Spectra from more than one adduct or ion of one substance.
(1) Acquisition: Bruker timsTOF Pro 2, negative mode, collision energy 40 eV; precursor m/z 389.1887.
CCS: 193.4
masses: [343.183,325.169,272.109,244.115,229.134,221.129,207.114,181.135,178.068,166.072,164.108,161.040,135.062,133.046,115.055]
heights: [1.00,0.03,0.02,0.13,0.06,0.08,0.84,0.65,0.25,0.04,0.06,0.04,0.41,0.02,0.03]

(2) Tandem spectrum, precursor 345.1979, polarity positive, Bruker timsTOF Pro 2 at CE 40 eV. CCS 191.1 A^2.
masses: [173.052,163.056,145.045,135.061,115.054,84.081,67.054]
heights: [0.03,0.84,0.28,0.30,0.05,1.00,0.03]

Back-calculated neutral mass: 344.1905 from 389.1887 as [M+HCOO]-, 344.1906 from 345.1979 as [M+H]+.
Molecular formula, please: C20H25FN2O2. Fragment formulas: from the [M+H]+ precursor, 163.056 C10H8FO+; 145.045 C10H6F+; 135.061 C9H8F+; 115.054 C9H7+; 84.081 C5H10N+. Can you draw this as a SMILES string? C1CCCC1(NC(=O)C1CC1c1cccc(F)c1)C(=O)NCC1CC1. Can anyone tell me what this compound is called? N-(cyclopropylmethyl)-1-[2-(3-fluorophenyl)cyclopropaneamido]cyclopentane-1-carboxamide.
